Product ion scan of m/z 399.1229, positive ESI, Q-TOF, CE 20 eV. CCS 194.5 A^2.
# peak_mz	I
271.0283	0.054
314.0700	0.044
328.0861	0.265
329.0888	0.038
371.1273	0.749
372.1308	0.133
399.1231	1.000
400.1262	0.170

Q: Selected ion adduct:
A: [M+H]+
Q: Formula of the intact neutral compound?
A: C20H19ClN4O3
Q: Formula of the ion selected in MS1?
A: C20H20ClN4O3+
Q: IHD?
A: 13
Q: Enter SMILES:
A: CC1C(=O)NCCCN1C(=O)c1cc(-c2ccco2)n(-c2ccc(Cl)cc2)n1
